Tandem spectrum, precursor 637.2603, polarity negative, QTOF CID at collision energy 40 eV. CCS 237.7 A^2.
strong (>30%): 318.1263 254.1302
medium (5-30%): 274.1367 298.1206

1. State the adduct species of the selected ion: [2M-H]-
2. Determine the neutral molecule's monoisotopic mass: 319.1332
3. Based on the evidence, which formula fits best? C16H18FN3O3
4. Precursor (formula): C32H35F2N6O6-
5. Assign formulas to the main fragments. 318.1263 C16H17FN3O3-; 254.1302 C15H16N3O-
6. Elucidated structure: Cc1nn(C)c(C)c1C(C)C(=O)Nc1cc(C(=O)O)ccc1F
